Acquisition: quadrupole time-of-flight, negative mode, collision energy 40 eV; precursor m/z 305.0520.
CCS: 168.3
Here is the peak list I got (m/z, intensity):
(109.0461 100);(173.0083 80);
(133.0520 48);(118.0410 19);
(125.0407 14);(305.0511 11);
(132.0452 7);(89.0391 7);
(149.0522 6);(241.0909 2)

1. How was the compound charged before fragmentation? [M-H]-
2. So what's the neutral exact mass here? 306.0587
3. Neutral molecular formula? C13H11FN4O2S
4. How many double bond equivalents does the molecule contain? 10
5. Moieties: aniline nitrogen, sulfonamide, benzene ring, pyridine, aryl fluoride
6. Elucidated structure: Cc1cc(F)cc(S(=O)(=O)Nc2nc3ccccn3n2)c1
